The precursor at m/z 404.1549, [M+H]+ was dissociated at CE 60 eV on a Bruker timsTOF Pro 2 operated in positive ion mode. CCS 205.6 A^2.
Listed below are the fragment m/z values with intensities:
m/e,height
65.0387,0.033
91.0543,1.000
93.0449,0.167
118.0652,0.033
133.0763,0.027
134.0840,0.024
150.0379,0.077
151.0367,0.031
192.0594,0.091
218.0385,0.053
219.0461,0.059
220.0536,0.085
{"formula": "C22H21N5OS", "diagnostic_ions": "91.0543 = benzyl/tropylium", "smiles": "c1(-c2csc(NC(=O)c3cnc(C)cn3)n2)cc(C)n(Cc2ccccc2)c1C"}
